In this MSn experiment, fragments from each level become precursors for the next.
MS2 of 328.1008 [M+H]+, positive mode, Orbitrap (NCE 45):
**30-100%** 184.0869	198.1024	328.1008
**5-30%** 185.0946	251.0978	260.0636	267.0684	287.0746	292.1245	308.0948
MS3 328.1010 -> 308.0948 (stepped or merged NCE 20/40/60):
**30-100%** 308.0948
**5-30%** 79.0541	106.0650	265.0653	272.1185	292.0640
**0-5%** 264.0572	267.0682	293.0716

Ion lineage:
C18H16ClFN3+ -(FH)-> C18H15ClN3+
Which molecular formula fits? C18H15ClFN3. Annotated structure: c1(F)cccc(Cl)c1C1Nc2ccc(C)cc2-c2cc(C)nn21.
